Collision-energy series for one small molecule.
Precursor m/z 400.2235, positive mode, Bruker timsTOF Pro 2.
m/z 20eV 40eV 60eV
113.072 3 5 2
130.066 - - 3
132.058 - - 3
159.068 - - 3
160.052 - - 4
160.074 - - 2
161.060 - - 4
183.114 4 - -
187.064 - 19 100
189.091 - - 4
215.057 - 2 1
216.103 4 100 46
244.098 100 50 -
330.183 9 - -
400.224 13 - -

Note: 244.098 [C14H14NO3+] is the top peak at low CE, replaced by 187.064 [C11H9NO2+] once the energy is high.
ADDUCT: [M+H]+
FRAGMENTS: 244.098 C14H14NO3+; 216.103 C13H14NO2+; 187.064 C11H9NO2+
FORMULA: C22H29N3O4
SMILES: CC(C)C(=O)N1CCN(C(=O)c2cc3c(OCC)cc4c(c3[nH]2)OC(C)C4)CC1
NAME: 1-(4-{5-ethoxy-2-methyl-2H,3H,8H-furo[3,2-g]indole-7-carbonyl}piperazin-1-yl)-2-methylpropan-1-one
